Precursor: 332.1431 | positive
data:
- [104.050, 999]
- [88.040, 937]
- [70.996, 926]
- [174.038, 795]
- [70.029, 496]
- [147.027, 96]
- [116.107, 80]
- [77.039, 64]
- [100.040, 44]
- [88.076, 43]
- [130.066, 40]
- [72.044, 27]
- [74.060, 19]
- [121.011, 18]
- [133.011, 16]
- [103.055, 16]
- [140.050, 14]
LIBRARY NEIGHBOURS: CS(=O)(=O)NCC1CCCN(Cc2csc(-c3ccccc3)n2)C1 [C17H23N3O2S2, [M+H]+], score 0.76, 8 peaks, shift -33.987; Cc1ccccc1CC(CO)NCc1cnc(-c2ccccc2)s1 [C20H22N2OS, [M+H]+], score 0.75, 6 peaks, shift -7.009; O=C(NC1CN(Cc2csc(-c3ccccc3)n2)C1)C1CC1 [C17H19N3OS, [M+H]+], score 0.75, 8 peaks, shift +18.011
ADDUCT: [M+H]+
CANDIDATE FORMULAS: C17H21N3O2S (+1.1 ppm), C14H19F6NO (-3.8 ppm), C9H17F4N7O2 (-6.5 ppm); 53 CHNOPSFCl formulas within 10 ppm
FORMULA: C17H21N3O2S
DIAGNOSTIC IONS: 77.039 = phenyl
GROUPS: urea; benzene ring; thiazole
SMILES: CC1CCOCCN1C(=O)NCc1csc(-c2ccccc2)n1
INSTRUMENT: Bruker timsTOF Pro 2
COLLISION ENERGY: 60 eV
CCS: 179.1
